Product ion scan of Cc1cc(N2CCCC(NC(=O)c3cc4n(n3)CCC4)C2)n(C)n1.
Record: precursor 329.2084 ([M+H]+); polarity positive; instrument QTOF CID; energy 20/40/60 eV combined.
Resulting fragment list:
strong (>30%): 329.2094 [C17H25N6O+] 178.1345 [C10H16N3+] 135.0558 [C7H7N2O+]
medium (5-30%): 110.0717 [C5H8N3+] 124.0873 [C6H10N3+] 122.0716 [C6H8N3+] 150.1028 [C8H12N3+]
weak (<5%): 109.0763 [C6H9N2+] 83.0602 [C4H7N2+] 77.0385 163.1107 134.0716 [C7H8N3+] 218.1291 [C12H16N3O+] 162.1029 [C9H12N3+] 148.0874 [C8H10N3+] 95.0605 [C5H7N2+] 136.0872 [C7H10N3+]
